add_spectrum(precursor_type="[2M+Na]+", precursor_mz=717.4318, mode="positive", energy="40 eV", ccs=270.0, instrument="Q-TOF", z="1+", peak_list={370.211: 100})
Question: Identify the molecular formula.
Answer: C19H29N3O3
